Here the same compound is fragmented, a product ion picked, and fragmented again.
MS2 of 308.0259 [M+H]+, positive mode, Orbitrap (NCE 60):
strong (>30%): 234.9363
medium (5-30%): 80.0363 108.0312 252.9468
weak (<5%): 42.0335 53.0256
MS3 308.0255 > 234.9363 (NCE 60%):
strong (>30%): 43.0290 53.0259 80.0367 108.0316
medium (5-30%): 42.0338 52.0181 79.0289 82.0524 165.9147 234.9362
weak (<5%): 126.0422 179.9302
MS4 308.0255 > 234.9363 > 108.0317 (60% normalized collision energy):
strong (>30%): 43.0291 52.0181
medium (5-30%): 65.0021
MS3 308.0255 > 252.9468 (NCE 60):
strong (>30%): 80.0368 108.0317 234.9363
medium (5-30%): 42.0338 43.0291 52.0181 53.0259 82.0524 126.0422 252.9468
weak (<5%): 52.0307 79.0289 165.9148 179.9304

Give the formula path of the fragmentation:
C9H15IN3O+ -(C4H11N)-> C5H4IN2O+ -(I)-> C5H4N2O+
What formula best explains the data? C9H14IN3O
Give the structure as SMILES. CCC(C)NC(=O)c1nn(C)cc1I
